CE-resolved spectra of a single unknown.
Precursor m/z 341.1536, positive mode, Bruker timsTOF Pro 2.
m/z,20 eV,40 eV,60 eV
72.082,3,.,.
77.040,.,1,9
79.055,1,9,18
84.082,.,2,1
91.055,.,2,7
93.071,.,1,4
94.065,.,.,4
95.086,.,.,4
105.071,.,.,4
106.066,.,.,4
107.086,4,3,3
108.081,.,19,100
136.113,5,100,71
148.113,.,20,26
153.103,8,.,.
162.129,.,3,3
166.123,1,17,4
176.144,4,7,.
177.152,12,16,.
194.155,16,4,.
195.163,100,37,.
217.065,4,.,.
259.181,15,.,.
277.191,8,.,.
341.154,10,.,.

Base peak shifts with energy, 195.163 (C12H21NO+) first, then 108.081 (C7H10N+) at the top of the ramp.
1. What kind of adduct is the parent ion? [M+H]+
2. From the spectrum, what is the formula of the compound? C16H24N2O4S
3. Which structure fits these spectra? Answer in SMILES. CC1(C)CN(S(=O)(=O)Cc2ccon2)CC2(CC3CCC2C3)O1
4. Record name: (1S,2R,4R)-6',6'-dimethyl-4'-[(1,2-oxazol-3-yl)methanesulfonyl]spiro[bicyclo[2.2.1]heptane-2,2'-morpholine]
